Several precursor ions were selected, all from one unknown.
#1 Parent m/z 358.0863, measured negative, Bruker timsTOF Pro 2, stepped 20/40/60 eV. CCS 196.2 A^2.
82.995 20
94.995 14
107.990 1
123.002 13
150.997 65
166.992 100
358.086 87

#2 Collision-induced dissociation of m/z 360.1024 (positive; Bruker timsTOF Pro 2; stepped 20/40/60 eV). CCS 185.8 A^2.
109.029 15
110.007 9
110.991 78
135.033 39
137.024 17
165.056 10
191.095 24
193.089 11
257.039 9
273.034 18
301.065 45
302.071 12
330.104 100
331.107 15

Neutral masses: 359.0936 from 358.0863 as [M-H]-; 359.0951 from 360.1024 as [M+H]+.
1. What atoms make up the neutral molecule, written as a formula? C17H17N3O4S
2. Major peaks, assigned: from the [M+H]+ precursor, 110.991 C5H3OS+, 110.007 C5H4NS+
3. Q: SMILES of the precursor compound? c1c(-c2nonc2NC(=O)c2cccs2)ccc(OCC)c1OCC
4. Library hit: N-[4-(3,4-diethoxyphenyl)-1,2,5-oxadiazol-3-yl]thiophene-2-carboxamide
